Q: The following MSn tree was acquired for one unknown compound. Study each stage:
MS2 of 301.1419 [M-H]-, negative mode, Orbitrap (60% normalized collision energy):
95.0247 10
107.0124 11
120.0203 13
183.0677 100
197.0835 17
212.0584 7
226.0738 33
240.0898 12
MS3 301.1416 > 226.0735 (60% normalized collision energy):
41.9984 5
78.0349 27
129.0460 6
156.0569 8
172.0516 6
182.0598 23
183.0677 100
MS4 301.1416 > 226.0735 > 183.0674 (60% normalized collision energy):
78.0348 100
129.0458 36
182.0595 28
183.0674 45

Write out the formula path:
C14H17N6O2- -(C3H9NO)-> C11H8N5O- -(CHNO)-> C10H7N4-
FORMULA: C14H18N6O2
SMILES: CCn1nccc1CN(CCO)c1ncnc2onc(C)c12
